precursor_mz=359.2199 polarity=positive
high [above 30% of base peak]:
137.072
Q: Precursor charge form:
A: [M+H]+
Q: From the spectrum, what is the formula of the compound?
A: C18H26N6O2
Q: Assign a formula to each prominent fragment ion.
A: 137.072 C7H9N2O+
Q: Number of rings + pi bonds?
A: 9
Q: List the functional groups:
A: amide, methoxy, pyrrolidine, pyrazole
Q: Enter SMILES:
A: COCc1n[nH]c(C2CN(C(=O)c3c(C)nn(C)c3C)CC2C2CC2)n1
Q: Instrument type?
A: Bruker timsTOF Pro 2
Q: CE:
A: 40 eV
Q: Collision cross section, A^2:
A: 188.3
